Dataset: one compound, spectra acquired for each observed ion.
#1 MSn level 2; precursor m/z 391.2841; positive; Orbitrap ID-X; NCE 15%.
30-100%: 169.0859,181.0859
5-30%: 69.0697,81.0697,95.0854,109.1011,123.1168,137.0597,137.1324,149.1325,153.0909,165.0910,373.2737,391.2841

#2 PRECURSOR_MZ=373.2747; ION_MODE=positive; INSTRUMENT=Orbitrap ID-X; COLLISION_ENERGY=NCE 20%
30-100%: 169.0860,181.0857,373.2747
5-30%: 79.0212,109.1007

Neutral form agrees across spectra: 390.2768 from 391.2841 as [M+H]+, 390.2780 from 373.2747 as [M+H-H2O]+.
Q: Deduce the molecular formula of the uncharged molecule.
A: C24H38O4
Q: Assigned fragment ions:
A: from the [M+H-H2O]+ precursor, 181.0857 C10H13O3+, 169.0860 C9H13O3+, 109.1007 C8H13+
Q: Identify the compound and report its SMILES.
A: COC1=C(OC)C(O)C(CC=C(C)CCC=C(C)CCC=C(C)C)C(C)C1=O
Q: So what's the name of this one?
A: antroquinonol
Q: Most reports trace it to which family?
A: Polyporaceae
